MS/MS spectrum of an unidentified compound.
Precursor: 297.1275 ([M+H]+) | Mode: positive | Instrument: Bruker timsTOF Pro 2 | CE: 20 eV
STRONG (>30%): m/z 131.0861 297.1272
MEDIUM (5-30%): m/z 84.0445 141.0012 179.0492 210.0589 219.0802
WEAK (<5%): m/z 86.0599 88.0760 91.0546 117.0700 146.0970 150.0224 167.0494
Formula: C14H20N2O3S
Name: 4-[(2-phenylpyrrolidin-1-yl)sulfonyl]morpholine
Smiles: C1COCCN1S(=O)(=O)N1CCCC1c1ccccc1
